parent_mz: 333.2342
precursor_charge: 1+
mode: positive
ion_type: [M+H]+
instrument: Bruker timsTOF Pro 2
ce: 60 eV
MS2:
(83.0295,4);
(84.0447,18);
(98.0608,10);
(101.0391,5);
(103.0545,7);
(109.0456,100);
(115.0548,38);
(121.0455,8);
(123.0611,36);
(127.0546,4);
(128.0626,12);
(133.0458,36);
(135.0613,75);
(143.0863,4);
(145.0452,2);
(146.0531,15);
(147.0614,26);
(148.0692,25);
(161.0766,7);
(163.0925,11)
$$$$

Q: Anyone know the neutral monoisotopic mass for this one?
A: 332.2264
Q: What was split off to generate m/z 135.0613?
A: C11H22N2O
Q: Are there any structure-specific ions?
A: 109.0456 = fluorobenzyl
Q: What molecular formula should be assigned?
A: C20H29FN2O
Q: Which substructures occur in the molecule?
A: lactam; secondary amine; benzene ring; aryl fluoride
Q: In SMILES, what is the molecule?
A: c1cc(F)ccc1C1(C)CC(NC2CCC(=O)NC2C(C)(C)C)C1
